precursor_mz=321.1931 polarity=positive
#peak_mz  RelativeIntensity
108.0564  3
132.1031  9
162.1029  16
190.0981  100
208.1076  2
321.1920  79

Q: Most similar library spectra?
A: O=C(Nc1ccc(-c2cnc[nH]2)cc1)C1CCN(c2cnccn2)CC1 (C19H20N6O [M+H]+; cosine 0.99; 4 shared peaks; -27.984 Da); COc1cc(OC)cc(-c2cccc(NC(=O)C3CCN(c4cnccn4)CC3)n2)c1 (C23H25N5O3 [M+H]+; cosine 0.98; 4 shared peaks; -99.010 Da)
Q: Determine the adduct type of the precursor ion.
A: [M+H]+
Q: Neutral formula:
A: C16H24N4O3
Q: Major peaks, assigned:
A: 190.0981 C10H12N3O+, 162.1029 C9H12N3+, 132.1031 C6H14NO2+
Q: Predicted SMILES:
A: C(CN(C(=O)C1CCN(c2cnccn2)CC1)C(C)C)C(=O)O
Q: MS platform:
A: Bruker timsTOF Pro 2
Q: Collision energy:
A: 20 eV
